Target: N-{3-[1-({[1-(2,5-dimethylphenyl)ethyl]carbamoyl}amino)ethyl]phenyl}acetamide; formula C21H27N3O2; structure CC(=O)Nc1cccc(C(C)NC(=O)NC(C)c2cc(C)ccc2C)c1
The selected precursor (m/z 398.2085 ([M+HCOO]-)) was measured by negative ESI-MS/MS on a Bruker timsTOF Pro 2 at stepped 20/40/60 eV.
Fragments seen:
Large (above 30% of base peak): m/z 352.2034
Medium (5-30%): m/z 135.0934	160.0774	161.0733	177.1042	203.0830	310.1926
Small (below 5%): m/z 134.0614
